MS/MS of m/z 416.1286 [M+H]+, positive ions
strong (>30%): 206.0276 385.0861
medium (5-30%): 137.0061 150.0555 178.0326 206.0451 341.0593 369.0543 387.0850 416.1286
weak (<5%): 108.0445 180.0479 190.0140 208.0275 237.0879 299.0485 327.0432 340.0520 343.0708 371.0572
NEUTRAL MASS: 415.1202
FORMULA: C20H21N3O5S
FRAGMENTS: 385.0861 C19H17N2O5S+; 369.0543 C18H13N2O5S+; 206.0451 C10H8NO4+; 206.0276 C10H8NO2S+; 178.0326 C9H8NOS+
GROUPS: amide; methoxy; benzene ring; furan; thiazole
SMILES: CNC(=O)c1cc(OC)c(OC)cc1NC(=O)c1sc(-c2ccc(C)o2)nc1C
INSTRUMENT: Bruker timsTOF Pro 2
COLLISION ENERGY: stepped 20/40/60 eV
CCS: 206.7
